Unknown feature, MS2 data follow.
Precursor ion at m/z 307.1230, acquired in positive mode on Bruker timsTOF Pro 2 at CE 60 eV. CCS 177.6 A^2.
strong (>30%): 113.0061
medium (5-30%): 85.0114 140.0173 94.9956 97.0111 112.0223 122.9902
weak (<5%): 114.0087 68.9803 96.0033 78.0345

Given [M+H]+, one obtains M = 307.1230 - 1.0073 = 306.1157 Da.
Formula: C14H18N4O2S, +2.2 ppm, RDBE 8 (one of 41 candidates at 10 ppm).
Annotated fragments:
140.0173 C6H6NOS+, loss of C8H13N3O
113.0061 C5H5OS+, loss of C9H14N4O
97.0111 C5H5S+, loss of C9H14N4O2
94.9956 C5H3S+, loss of C9H16N4O2
85.0114 C4H5S+, loss of C10H14N4O2
Candidate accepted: NC(=O)c1csc(CNc2nnc(CC3CCCC3)o2)c1, C14H18N4O2S.
